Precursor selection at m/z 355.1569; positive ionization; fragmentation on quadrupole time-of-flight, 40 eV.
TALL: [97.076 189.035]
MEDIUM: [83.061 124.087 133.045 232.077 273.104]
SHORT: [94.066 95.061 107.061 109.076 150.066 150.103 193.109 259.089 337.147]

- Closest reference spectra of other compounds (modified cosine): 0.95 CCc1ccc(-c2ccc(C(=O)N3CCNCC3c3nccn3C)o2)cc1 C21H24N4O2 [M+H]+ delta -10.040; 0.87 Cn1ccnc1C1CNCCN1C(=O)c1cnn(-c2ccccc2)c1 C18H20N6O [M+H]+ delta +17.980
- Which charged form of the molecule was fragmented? [M+H]+
- Empirical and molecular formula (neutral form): C19H19FN4O2
- Which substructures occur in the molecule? amide, secondary amine, benzene ring, piperazine, furan, imidazole, aryl fluoride
- Connectivity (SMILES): Cn1ccnc1C1CNCCN1C(=O)c1ccc(-c2ccc(F)cc2)o1
